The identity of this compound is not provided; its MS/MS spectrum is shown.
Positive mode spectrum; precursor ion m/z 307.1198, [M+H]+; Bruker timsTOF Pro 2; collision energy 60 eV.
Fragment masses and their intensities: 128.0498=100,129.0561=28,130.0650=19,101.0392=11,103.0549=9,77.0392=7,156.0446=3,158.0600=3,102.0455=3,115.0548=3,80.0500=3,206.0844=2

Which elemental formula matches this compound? C17H14N4O2
Annotated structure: c1cccc2c(C(=O)N3CCc4c(nc[nH]c4=O)C3)cncc12
